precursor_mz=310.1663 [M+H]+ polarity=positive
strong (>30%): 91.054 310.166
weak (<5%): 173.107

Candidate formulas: C17H19N5O (+0.2 ppm), C13H24FNO6 (+0.8 ppm), C17H27NS2 (+1.7 ppm), C14H28FNOS2 (-2.0 ppm), C9H23N7O3S (+2.3 ppm); 10 CHNOPSFCl formulas within 5 ppm. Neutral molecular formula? C17H19N5O. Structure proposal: Cc1nn(Cc2ccccc2)c(C)c1NC(=O)c1ccnn1C. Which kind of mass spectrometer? Orbitrap ID-X. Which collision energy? 20% (normalized).
